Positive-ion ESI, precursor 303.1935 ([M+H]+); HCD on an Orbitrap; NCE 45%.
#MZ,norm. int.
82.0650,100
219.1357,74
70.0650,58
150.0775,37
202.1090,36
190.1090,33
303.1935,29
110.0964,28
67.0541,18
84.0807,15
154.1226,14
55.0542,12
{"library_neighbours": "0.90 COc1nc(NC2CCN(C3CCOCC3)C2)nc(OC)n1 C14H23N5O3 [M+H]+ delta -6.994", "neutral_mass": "302.1855", "formula": "C15H22N6O", "fragments": "219.1357 C10H15N6+, 202.1090 C10H12N5+, 190.1090 C9H12N5+, 150.0775 C6H8N5+, 110.0964 C7H12N+, 82.0650 C5H8N+, 70.0650 C4H8N+, 67.0541 C5H7+", "name": "N-{3-methyl-[1,2,4]triazolo[4,3-a]pyrazin-8-yl}-1-(oxan-4-yl)pyrrolidin-3-amine", "smiles": "Cc1nnc2c(NC3CCN(C4CCOCC4)C3)nccn12"}
